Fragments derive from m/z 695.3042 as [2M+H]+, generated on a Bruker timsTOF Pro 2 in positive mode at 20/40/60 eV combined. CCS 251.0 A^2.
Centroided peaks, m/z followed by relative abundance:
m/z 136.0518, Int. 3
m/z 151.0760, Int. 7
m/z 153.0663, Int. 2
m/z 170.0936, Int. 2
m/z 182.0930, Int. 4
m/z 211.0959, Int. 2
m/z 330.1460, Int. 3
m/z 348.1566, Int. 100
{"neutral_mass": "347.1481", "precursor_ion": "C34H43N6O10+", "fragments": "348.1566 C17H22N3O5+; 182.0930 C8H12N3O2+; 151.0760 C9H11O2+", "formula": "C17H21N3O5", "rdbe": "9", "groups": "amide, methoxy, benzene ring, pyrazole", "smiles": "c1[nH]ncc1OC1COCC1NC(=O)COc1ccc(C)cc1OC"}
